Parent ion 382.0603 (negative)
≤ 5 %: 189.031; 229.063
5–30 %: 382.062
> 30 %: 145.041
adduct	[M-H]-
candidate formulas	C19H14ClN3O4 (+0.8 ppm), C15H12F3N5O2S (+3.1 ppm), C14H23Cl2N3OS2 (+4.2 ppm); 80 CHNOPSFCl formulas within 5 ppm
formula	C19H14ClN3O4
smiles	O=C(OC1CCN(c2ccccc2Cl)C1=O)c1n[nH]c(=O)c2ccccc12
instrument	Orbitrap ID-X
collision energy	30% (normalized)
